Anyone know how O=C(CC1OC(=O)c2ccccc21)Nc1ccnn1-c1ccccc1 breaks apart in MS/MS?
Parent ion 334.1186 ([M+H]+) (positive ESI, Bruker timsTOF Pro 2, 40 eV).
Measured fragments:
103.0552 [5] C8H7+
106.0660 [13]
116.0502 [6] C8H6N+
119.0610 [17]
133.0290 [43] C8H5O2+
133.0769 [16]
143.0614 [10] C9H7N2+
159.0561 [5]
160.0877 [69] C9H10N3+
168.0563 [4] C10H6N3+
169.0401 [4] C10H5N2O+
186.0668 [100] C10H8N3O+
274.0984 [11] C17H12N3O+
292.1094 [4]
298.0980 [5] C19H12N3O+
Ion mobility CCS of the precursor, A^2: 174.0
